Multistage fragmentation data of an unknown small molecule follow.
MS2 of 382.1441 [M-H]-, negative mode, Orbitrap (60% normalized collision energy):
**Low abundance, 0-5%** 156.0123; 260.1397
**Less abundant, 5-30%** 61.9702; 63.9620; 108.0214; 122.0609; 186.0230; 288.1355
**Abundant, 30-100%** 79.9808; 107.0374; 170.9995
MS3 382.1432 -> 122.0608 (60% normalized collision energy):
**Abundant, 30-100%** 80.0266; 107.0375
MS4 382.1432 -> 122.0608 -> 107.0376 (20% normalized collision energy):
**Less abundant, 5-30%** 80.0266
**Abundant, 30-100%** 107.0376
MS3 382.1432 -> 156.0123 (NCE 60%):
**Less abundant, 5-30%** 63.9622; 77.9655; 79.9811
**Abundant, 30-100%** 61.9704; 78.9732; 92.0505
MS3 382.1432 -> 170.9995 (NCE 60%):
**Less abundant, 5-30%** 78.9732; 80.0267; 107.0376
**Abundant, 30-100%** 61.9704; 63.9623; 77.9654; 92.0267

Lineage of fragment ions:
C17H24N3O5S- -(C10H16N2O4S)-> C7H8NO- -(CH3)-> C6H5NO-
C17H24N3O5S- -(C11H18N2O3)-> C6H6NO2S-
C17H24N3O5S- -(C11H19N2O2)-> C6H5NO3S-
Formula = C17H25N3O5S
Smiles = N(CC1CCCN1CC=C)C(=O)c1cc(S(N)(=O)=O)cc(OC)c1OC
Name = Veralipride
